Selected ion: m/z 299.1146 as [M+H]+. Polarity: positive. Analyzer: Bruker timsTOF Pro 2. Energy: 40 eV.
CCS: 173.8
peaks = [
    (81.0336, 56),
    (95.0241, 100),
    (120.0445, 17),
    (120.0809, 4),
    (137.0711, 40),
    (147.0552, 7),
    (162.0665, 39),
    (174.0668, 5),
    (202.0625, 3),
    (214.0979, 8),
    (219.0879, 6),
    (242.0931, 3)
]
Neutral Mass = 298.1066
Precursor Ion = C15H15N4O3+
Fragments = 162.0665 C8H8N3O+; 120.0445 C7H6NO+; 81.0336 C5H5O+
Formula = C15H14N4O3
Rdbe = 11
Groups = amide, benzene ring, furan
Smiles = [nH]1cnnc1-c1ccccc1OCC(=O)NCc1ccco1
